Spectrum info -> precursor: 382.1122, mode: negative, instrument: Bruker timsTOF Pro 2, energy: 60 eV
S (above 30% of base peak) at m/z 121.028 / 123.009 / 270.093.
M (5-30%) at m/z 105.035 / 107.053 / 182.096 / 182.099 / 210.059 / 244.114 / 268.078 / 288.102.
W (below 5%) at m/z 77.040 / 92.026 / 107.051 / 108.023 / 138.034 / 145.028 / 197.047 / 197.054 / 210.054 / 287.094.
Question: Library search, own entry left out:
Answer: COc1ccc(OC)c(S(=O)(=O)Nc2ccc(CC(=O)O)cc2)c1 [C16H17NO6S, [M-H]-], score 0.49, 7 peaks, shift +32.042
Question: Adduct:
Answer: [M-H]-
Question: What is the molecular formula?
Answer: C21H21NO4S
Question: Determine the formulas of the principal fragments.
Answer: 182.096 C13H12N-; 121.028 C7H5O2-; 105.035 C7H5O-
Question: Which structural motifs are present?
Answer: methoxy; aniline nitrogen; sulfonamide; benzene ring
Question: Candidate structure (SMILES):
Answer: COc1ccc(OC)c(S(=O)(=O)Nc2ccccc2Cc2ccccc2)c1
